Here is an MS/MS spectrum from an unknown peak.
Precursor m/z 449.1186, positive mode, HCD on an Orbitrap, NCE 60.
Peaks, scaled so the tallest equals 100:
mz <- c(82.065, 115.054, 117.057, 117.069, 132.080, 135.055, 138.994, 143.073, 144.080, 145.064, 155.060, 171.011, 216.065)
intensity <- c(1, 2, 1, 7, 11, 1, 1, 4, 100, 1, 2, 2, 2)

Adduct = [M+H]+
Formula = C21H24N2O5S2
Rdbe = 11
Smiles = c1cc(OC)ccc1S(=O)(=O)C1CS(=O)(=O)CC1NCCc1c[nH]c2ccccc12
